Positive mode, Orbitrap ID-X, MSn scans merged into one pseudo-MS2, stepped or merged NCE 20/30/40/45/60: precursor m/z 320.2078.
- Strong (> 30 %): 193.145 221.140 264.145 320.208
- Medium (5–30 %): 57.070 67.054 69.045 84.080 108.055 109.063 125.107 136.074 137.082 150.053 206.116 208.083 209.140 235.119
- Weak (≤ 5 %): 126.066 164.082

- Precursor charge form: [M+H]+
- Give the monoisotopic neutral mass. 319.2008
- Calculated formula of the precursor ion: C16H26N5O2+
- Determine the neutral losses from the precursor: C4H8 (butene) to 264.145
- Composition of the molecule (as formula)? C16H25N5O2
- Functional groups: imidazole; pyrimidine
- What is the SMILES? CC(C)CN1CCn2c1nc1c2c(=O)n(CC(C)C)c(=O)n1C
